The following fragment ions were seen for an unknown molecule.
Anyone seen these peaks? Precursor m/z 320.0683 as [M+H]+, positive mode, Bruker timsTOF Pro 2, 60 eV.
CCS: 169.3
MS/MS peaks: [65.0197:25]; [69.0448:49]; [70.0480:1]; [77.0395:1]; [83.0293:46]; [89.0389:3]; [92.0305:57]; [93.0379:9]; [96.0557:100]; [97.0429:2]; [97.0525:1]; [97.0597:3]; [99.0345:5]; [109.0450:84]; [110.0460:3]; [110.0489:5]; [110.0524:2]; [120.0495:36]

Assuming [M+H]+, subtracting the adduct gives 320.0683 - 1.0073 = 319.0610 Da for the neutral.
10 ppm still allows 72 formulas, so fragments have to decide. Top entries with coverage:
C10H6F5N7 +1.7 ppm, 98%
C11H11F2N3O6 -1.8 ppm, 99%
C12H12F3N3O2S +2.5 ppm, 99%
C9H11ClF5N5 -4.0 ppm, 98%
C12H15F2N3OS2 -4.5 ppm, 99%
Product-ion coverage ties C12H12F3N3O2S with C11H11F2N3O6; formula assigned as C12H12F3N3O2S (+2.5 ppm, RDBE 7).
Identify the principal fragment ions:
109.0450 C7H6F+, loss of C5H7F2N3O2S; fluorobenzyl
96.0557 C4H6N3+, loss of C8H7F3O2S
89.0389 C7H5+, loss of C5H8F3N3O2S
69.0448 C3H5N2+, loss of C9H8F3NO2S
65.0197 C2H3F2+, loss of C10H10FN3O2S
Observed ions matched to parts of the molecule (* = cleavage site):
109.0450 *c1ccc(F)cc1C
96.0557 *Cn1cc(N*)cn1
89.0389 *c1ccc(*)c(C)c1
69.0448 *c1cnn(*)c1
Identified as Cc1cc(F)ccc1S(=O)(=O)Nc1cnn(CC(F)F)c1 (molecular formula C12H12F3N3O2S).
